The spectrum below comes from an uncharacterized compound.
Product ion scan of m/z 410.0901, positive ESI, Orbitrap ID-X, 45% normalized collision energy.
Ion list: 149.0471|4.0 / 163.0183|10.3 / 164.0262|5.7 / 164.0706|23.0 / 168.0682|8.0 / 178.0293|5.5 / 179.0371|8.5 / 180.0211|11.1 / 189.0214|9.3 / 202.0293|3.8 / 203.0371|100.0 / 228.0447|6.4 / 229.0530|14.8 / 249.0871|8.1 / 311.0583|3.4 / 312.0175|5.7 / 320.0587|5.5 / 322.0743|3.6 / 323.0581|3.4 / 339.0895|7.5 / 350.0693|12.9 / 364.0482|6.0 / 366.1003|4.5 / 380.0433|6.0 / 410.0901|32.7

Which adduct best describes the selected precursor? [M+H]+
Give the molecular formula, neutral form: C21H16ClN3O4
What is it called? 1-(7-Chloroquinolin-4-yl)-5-(2,6-dimethoxyphenyl)-1H-pyrazole-3-carboxylic acid
Structural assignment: COc1cccc(OC)c1-c1cc(C(=O)O)nn1-c1ccnc2cc(Cl)ccc12
